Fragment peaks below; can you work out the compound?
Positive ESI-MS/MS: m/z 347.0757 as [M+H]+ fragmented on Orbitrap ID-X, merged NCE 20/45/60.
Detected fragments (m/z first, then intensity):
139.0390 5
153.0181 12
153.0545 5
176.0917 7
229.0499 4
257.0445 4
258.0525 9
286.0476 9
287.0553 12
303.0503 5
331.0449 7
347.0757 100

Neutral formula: C17H14O8. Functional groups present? phenol, methoxy, benzene ring. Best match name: Syringetin. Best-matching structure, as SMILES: COc1cc(-c2oc3cc(O)cc(O)c3c(=O)c2O)cc(OC)c1O.
